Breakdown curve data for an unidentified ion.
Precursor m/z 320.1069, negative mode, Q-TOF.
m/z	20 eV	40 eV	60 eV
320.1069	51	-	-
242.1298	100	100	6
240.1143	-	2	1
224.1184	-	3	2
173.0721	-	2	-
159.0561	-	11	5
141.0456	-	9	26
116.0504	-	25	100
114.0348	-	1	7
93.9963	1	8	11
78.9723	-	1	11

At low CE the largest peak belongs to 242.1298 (C14H16N3O-); by high CE, 116.0504 (C8H6N-) is largest.
1. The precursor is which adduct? [M-H]-
2. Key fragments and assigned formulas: 242.1298 C14H16N3O-; 159.0561 C9H7N2O-; 141.0456 C9H5N2-; 116.0504 C8H6N-; 93.9963 CH4NO2S-; 78.9723 HNO2S-
3. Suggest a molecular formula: C15H19N3O3S
4. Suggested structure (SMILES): CS(=O)(=O)N1CCCC1CNC(=O)c1cccc2cc[nH]c12
